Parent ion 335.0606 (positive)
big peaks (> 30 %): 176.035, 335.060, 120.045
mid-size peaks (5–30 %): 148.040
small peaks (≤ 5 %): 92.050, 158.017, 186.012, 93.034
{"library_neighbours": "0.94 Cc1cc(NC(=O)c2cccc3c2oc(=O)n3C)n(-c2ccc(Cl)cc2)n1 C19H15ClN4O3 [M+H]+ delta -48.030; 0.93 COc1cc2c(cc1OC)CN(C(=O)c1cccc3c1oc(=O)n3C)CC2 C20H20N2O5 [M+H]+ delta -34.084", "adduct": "[M+H]+", "candidate_formulas": "C12H5F3N8O (-1.6 ppm), C16H12ClFN2O3 (+3.8 ppm), C11H21Cl2FN2S2 (+7.8 ppm), C12H8F2N8S (-8.2 ppm), C10H12F5N2O3P (+8.2 ppm); 109 CHNOPSFCl formulas within 10 ppm", "formula": "C16H12ClFN2O3", "smiles": "CN(C(=O)c1cccc2c1oc(=O)n2C)c1ccc(F)c(Cl)c1", "name": "N-(3-chloro-4-fluorophenyl)-N,3-dimethyl-2-oxo-2,3-dihydro-1,3-benzoxazole-7-carboxamide", "instrument": "Bruker timsTOF Pro 2", "collision_energy": "stepped 20/40/60 eV"}
